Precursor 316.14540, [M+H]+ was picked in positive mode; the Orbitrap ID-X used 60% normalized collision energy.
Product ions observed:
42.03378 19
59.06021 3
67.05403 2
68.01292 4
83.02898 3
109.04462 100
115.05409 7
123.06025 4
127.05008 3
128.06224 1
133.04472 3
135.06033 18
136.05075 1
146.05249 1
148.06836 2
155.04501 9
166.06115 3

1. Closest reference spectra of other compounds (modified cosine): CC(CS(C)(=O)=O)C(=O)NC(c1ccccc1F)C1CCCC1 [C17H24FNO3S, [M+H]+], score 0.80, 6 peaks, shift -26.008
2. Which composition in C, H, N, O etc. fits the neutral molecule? C17H18FN3O2
3. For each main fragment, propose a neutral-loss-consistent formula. 135.06033 C9H8F+; 115.05409 C9H7+; 109.04462 C7H6F+; 68.01292 C3H2NO+; 42.03378 C2H4N+
4. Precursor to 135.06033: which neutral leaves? C8H11N3O2
5. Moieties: amide, methoxy, benzene ring, pyrrolidine, pyrimidine, aryl fluoride
6. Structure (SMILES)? c1(OC)cc(C(=O)N2CCCC2Cc2ccc(F)cc2)ncn1
